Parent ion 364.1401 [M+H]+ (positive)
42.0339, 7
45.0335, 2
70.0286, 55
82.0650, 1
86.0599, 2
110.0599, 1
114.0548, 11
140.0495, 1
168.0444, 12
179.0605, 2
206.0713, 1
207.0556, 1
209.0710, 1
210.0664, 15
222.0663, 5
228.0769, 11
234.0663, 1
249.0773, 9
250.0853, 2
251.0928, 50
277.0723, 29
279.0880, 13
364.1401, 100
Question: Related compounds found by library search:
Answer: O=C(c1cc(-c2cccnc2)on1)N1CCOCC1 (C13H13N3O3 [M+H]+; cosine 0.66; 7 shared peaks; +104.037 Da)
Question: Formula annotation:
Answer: C19H17N5O3
Question: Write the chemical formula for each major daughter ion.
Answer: 279.0880 C15H11N4O2+; 277.0723 C15H9N4O2+; 251.0928 C14H11N4O+; 249.0773 C14H9N4O+; 228.0769 C12H10N3O2+; 210.0664 C12H8N3O+; 114.0548 C5H8NO2+; 70.0286 C3H4NO+
Question: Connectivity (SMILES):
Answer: Nc1nc2cc(-c3ccc4ncc(C(=O)N5CCOCC5)n4c3)ccc2o1
Question: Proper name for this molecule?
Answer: Serabelisib
Question: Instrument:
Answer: Orbitrap ID-X
Question: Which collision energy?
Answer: stepped or merged NCE 20/60
